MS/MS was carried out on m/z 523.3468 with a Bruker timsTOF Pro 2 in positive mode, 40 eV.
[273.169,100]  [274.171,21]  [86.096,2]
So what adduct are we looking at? [2M+Na]+. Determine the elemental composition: C13H22N4O. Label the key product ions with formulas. 273.169 C13H22N4NaO+. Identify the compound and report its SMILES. Cn1cc(CCNC(=O)N2CCCCCC2)cn1.
